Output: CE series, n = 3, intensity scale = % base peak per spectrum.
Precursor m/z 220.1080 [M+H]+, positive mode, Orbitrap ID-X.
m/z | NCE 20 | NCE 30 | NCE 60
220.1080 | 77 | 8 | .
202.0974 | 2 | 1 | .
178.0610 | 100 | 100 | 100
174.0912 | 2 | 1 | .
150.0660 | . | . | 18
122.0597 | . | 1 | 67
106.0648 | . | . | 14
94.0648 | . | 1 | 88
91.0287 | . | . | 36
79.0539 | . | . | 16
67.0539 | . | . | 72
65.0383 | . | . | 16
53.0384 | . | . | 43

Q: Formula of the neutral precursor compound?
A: C11H13N3O2
Q: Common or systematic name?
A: 1-Isopropyl-6-methyl-1H-pyrazolo[3,4-b]pyridine-4-carboxylic acid
Q: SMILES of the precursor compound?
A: Cc1cc(C(=O)O)c2cnn(C(C)C)c2n1
